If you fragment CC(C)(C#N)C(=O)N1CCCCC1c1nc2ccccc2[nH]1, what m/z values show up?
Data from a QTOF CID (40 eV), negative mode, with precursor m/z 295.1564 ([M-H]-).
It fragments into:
117.0461 / 5%; 131.0610 / 4%; 143.0617 / 12%; 156.0689 / 29%; 157.0779 / 13%; 167.0613 / 8%; 170.0715 / 8%; 181.0758 / 3%; 183.0928 / 53%; 198.1041 / 72%; 226.0989 / 100%
Collision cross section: 173.4
